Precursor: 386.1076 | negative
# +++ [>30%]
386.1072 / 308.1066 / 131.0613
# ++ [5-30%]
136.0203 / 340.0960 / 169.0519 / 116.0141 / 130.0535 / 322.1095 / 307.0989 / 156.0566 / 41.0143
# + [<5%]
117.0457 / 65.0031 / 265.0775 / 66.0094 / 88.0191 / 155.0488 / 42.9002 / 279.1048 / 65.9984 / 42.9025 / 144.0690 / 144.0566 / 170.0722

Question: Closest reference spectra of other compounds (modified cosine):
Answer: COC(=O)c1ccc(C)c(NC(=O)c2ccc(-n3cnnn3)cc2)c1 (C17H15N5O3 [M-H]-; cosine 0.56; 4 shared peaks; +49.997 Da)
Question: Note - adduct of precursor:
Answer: [M-H]-
Question: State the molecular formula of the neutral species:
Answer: C18H18FN5O2S
Question: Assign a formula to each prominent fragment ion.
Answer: 308.1066 C17H13FN4O-; 307.0989 C17H12FN4O-; 169.0519 C9H5N4-
Question: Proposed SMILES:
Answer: COc1cc(F)ccc1-c1ncnc(Nc2cccc(CS(C)(=N)=O)c2)n1
Question: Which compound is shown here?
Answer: Atuveciclib
Question: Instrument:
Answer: Orbitrap ID-X, MSn scans merged into one pseudo-MS2
Question: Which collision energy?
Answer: NCE 20/30/40/60 merged
